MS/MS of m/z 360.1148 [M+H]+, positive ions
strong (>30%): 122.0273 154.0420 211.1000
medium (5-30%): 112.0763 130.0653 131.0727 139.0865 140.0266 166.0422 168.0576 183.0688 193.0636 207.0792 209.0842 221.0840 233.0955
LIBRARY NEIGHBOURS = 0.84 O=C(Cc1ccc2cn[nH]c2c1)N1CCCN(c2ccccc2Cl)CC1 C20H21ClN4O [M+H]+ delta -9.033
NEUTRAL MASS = 359.1070
FORMULA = C15H22ClN3O3S
GROUPS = amide, aniline nitrogen, sulfonamide, benzene ring, aryl chloride
SMILES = CC(NS(C)(=O)=O)C(=O)N1CCCN(c2ccccc2Cl)CC1
INSTRUMENT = Bruker timsTOF Pro 2
COLLISION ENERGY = 40 eV
CCS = 174.4
